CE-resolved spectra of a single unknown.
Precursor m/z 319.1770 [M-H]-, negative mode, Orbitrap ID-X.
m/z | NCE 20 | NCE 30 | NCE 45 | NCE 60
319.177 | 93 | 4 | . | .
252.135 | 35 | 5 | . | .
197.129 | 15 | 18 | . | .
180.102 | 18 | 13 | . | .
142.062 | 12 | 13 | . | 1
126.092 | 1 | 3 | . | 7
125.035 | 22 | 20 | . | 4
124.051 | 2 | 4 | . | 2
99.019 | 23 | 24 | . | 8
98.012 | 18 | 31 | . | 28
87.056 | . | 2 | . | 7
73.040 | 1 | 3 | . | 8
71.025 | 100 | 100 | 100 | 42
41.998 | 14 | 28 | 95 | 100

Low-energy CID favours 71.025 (C2H3N2O-), whereas high-energy CID favours 41.998 (CNO-).
- Fragment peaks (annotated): 197.129 C10H17N2O2-; 180.102 C10H14NO2-; 125.035 C5H5N2O2-; 71.025 C2H3N2O-; 41.998 CNO-
- Give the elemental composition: C16H24N4O3
- SMILES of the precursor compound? C(C)(NC(=O)C1CCCCC1)C(=O)NCc1nc(C2CC2)no1
